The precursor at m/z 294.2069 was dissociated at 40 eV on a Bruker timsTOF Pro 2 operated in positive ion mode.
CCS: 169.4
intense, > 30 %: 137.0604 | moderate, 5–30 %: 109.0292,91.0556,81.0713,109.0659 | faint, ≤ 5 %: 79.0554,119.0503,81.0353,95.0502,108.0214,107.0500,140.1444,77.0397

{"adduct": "[M+H]+", "formula": "C17H27NO3", "smiles": "CCCc1occc1C(=O)N1CCCC(CO)(C(C)C)C1"}
